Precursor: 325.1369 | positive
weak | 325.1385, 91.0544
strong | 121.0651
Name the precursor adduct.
[M+H]+
What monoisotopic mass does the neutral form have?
324.1296
Formulas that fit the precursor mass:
C19H20N2OS (0.0 ppm), C9H18F2N8OS (+1.2 ppm), C17H22FO3P (+1.7 ppm); 23 CHNOPSFCl formulas within 5 ppm
Give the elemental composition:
C19H20N2OS
Double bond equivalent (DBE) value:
11
SMILES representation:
COc1ccccc1CSc1nc2c(cc1C#N)CCCCC2
Which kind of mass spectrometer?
Orbitrap ID-X
Which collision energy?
NCE 30
